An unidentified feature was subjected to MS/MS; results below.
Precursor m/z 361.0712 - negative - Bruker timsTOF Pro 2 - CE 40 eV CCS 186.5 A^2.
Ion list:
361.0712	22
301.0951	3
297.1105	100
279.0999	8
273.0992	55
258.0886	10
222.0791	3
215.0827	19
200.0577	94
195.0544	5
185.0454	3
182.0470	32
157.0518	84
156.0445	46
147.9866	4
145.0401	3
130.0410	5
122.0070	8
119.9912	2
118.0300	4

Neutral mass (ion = [M-H]-): 361.0712 + 1.0073 = 362.0785 Da.
Against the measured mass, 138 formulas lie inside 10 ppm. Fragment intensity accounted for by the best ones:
C13H18N2O8S +0.2 ppm, 99%
C11H20F2N2O5S2 +0.8 ppm, 85%
C10H18F3N4O3PS -1.3 ppm, 81%
C13H17F2N4O2PS +1.9 ppm, 100%
C14H14N6O4S -3.4 ppm, 100%
Explained-intensity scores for C14H14N6O4S and C13H17F2N4O2PS are indistinguishable; the molecular formula is C14H14N6O4S (-3.4 ppm, RDBE 11).
The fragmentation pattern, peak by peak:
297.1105 C14H13N6O2-, loss of sulfur dioxide (O2S)
279.0999 C14H11N6O-, loss of H2O3S
215.0827 C12H11N2O2-, loss of C2H2N4O2S
200.0577 C9H6N5O-, loss of C5H7NO3S
182.0470 C9H4N5-, loss of C5H9NO4S
157.0518 C8H5N4-, loss of C6H8N2O4S
118.0300 C7H4NO-, loss of C7H9N5O3S
Fragment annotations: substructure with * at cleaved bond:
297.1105 *Nc1ncnn1-c1ccc(C(=O)NC2CCN(C)C2=O)cc1*
215.0827 *c1ccc(C(=O)NC2CCN(C)C2=O)cc1*
Pretty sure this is O=S1(=O)Nc2ncnn2-c2ccc(C(=O)NC3CCN(C)C3=O)cc21 - formula checks out as C14H14N6O4S.
